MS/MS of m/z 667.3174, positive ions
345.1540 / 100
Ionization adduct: [2M+Na]+. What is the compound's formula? C15H22N4O4. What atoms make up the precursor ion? C30H44N8NaO8+. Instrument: Bruker timsTOF Pro 2. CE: 20 eV. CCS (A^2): 242.6.
